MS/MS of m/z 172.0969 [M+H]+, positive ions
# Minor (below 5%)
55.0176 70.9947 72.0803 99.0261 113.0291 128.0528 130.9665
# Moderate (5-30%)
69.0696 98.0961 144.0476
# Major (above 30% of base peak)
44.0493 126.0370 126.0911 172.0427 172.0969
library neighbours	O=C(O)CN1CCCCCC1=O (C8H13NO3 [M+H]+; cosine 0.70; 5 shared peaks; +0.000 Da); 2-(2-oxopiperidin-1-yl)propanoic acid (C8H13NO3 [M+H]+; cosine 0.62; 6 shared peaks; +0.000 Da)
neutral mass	171.0895
candidate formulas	C8H13NO3 (+0.5 ppm)
formula	C8H13NO3
fragments	126.0911 C7H12NO+; 98.0961 C6H12N+; 72.0803 C4H10N+; 69.0696 C5H9+; 44.0493 C2H6N+
neutral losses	CH2O2 (formic acid (or H2O + CO)) to 126.0911
name	1,3-Dimethyl-6-oxopiperidine-3-carboxylic acid
smiles	CN1CC(C)(C(=O)O)CCC1=O
instrument	Orbitrap ID-X
collision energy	NCE 30
